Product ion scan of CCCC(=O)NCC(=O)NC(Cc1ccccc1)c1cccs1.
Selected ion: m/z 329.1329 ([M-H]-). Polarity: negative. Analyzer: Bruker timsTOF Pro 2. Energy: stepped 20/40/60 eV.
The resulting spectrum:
strong (>30%): 329.134 238.079 143.083
medium (5-30%): 259.092 125.072 86.062 73.041
weak (<5%): 175.087 168.035 126.056 118.067
Ion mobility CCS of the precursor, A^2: 183.3
